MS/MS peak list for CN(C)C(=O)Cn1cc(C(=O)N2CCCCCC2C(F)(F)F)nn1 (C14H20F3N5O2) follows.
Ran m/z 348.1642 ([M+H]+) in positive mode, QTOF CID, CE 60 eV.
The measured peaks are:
strong (>30%): 86.060 82.029 72.044
medium (5-30%): 80.050 94.065 98.022 106.066 91.055 121.076 109.045 120.082 125.072 77.039 108.082 148.038 189.064
Ion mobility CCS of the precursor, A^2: 176.7
